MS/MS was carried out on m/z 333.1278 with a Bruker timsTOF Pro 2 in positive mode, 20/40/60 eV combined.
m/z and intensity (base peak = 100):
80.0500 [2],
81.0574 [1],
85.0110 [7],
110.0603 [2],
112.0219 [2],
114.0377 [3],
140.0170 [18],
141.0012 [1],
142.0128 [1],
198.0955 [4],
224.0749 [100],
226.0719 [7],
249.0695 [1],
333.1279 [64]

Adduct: [M+H]+
Based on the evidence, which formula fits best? C17H20N2O3S
Functional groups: amide, phenol, benzene ring, thiophene
Please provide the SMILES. Cc1cc(NC(=O)C(C)(C)C)sc1C(=O)Nc1ccccc1O
